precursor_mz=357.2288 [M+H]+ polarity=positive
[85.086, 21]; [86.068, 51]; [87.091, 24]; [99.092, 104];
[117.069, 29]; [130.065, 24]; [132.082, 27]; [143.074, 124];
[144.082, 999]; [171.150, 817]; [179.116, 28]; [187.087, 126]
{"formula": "C20H28N4O2", "fragments": "187.087 C11H11N2O+; 171.150 C9H19N2O+; 144.082 C10H10N+; 143.074 C10H9N+; 99.092 C5H11N2+", "groups": "tertiary amine, urea, benzene ring, indole, piperazine", "smiles": "C1CC(N2CCN(C(=O)NCCc3cc4ccccc4[nH]3)CC2)CCO1", "name": "N-[2-(1H-indol-2-yl)ethyl]-4-(oxan-4-yl)piperazine-1-carboxamide", "instrument": "Bruker timsTOF Pro 2", "collision_energy": "40 eV", "ccs": "249.1"}
